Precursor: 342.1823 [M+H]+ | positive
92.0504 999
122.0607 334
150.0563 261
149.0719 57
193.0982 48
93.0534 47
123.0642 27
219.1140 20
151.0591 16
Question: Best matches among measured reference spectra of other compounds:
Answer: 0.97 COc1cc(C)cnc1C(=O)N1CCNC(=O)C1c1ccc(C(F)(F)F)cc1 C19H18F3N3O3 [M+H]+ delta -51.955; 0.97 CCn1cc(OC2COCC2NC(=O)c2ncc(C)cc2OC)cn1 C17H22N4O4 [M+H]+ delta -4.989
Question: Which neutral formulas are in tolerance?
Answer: C16H30ClF2NS (-1.6 ppm), C19H23N3O3 (+3.2 ppm), C15H27F3NO2P (+5.5 ppm); 40 CHNOPSFCl formulas within 10 ppm
Question: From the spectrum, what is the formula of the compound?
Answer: C19H23N3O3
Question: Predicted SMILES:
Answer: COc1cccc(N2CCN(C(=O)c3ncc(C)cc3OC)CC2)c1
Question: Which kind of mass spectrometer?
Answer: Bruker timsTOF Pro 2
Question: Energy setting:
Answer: 40 eV
Question: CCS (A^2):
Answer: 179.3
